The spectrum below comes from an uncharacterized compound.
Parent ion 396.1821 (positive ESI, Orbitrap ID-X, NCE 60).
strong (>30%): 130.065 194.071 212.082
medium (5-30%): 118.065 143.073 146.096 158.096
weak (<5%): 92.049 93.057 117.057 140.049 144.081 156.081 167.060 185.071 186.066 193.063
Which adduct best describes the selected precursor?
[M+H]+
Formula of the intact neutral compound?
C24H21N5O
SMILES:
c1(C2N(C(=O)c3cc(-c4cnc5[nH]ccc5c4)ccn3)CC23CCC3)cccnc1
